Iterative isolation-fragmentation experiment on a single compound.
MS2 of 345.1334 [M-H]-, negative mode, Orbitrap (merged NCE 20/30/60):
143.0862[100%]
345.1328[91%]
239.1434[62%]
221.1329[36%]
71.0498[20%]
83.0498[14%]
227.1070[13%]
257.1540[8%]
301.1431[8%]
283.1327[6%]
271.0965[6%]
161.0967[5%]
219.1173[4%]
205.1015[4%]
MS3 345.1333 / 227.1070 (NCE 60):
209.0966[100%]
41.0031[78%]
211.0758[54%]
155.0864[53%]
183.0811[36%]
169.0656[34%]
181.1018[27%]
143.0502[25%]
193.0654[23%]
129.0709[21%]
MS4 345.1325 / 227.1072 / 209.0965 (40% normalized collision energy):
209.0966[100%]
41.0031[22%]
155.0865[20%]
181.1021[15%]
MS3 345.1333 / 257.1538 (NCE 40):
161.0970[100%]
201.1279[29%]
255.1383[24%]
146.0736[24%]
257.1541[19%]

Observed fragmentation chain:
C19H21O6-, minus C4H6O4 gives C15H15O2-, minus H2O gives C15H13O-
C19H21O6-, minus C2O4 gives C17H21O2-
formula	C19H22O6
np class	Terpenoids > Diterpenoids > Gibberellins
smiles	C=C1CC23CC1(O)CCC2C12C=CC(O)C(C)(C(=O)O1)C2C3C(=O)O
name	Gibberellins
reported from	Prunus persica, Prunus davidiana and 23 more
